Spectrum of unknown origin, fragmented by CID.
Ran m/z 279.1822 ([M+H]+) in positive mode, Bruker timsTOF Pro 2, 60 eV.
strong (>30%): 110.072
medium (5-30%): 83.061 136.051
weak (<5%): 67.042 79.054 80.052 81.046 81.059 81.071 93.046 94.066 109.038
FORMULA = C14H22N4O2
SMILES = n1nccc(NC(=O)NCCC2CCCCC2O)c1C
